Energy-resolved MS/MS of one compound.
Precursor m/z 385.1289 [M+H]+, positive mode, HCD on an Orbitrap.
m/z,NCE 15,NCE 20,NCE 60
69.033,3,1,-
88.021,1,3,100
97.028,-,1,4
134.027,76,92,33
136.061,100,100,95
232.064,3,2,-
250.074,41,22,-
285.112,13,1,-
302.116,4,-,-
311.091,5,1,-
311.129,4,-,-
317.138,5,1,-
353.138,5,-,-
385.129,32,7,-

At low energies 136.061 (C5H6N5+) dominates the spectrum; 88.021 (C3H6NS+) does so at high energies.
1. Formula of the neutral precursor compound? C14H20N6O5S
2. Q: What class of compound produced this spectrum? 5-deoxy-5-thionucleosides
3. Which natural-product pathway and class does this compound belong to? Carbohydrates; Nucleosides; Purine nucleos(t)ides
4. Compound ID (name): S-adenosylhomocysteine
5. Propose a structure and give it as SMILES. Nc1ncnc2c1ncn2C1OC(CSCCC(N)C(=O)O)C(O)C1O
